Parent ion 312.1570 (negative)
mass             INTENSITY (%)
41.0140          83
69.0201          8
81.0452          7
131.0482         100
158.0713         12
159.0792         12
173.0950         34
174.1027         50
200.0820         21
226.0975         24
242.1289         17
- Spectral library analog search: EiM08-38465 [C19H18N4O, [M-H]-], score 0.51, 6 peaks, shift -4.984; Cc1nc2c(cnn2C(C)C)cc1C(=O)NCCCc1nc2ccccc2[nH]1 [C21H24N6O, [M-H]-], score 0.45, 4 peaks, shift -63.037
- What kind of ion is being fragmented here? [M-H]-
- Molecular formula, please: C15H19N7O
- Determine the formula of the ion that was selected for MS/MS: C15H18N7O-
- Rings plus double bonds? 10
- Best-matching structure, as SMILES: CC(C)c1nc2ccc(NC(=O)CCCn3cnnn3)cc2[nH]1
- MS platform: Orbitrap ID-X
- Energy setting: 60% (normalized)
